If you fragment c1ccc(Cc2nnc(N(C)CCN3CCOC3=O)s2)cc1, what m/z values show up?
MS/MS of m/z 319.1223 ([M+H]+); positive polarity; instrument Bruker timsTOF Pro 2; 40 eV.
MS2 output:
m/z 70.066 102 / 86.006 23 / 91.055 81 / 114.056 999 / 115.033 28 / 116.041 29 / 116.050 53 / 175.033 21 / 206.076 45 / 232.091 703 / 319.123 109
Ion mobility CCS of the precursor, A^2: 174.9
